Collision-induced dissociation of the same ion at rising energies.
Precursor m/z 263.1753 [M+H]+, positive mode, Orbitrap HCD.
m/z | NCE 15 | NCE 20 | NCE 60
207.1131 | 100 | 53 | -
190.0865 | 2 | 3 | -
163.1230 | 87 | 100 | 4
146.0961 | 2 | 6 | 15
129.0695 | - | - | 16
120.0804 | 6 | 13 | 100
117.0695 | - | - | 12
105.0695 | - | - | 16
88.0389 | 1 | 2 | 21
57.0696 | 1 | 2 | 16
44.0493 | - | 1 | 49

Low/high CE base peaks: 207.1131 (C11H15N2O2+) / 120.0804 (C8H10N+).
Q: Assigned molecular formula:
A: C15H22N2O2
Q: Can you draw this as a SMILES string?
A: CC(C)(C)OC(=O)N1CCNCC1c1ccccc1
